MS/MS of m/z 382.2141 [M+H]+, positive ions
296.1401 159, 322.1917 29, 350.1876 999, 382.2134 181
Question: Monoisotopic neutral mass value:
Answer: 381.2052
Question: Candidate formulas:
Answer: C15H27N9OS (+2.4 ppm), C17H33F2N3S2 (-4.1 ppm), C22H27N3O3 (+4.1 ppm); 51 CHNOPSFCl formulas within 10 ppm
Question: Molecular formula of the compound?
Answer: C22H27N3O3
Question: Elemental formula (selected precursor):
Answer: C22H28N3O3+
Question: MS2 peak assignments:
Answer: 350.1876 C21H24N3O2+, 296.1401 C17H18N3O2+
Question: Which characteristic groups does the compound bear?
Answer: amide; methoxy; benzene ring; piperidine; pyrimidine
Question: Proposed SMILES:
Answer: COc1ccc(-c2ccnc(C3CCN(C(=O)C(OC)C4CC4)CC3)n2)cc1
Question: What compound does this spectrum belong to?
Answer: 2-cyclopropyl-2-methoxy-1-{4-[4-(4-methoxyphenyl)pyrimidin-2-yl]piperidin-1-yl}ethan-1-one
Question: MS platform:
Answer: Bruker timsTOF Pro 2
Question: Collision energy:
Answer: 20 eV
Question: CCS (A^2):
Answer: 194.6
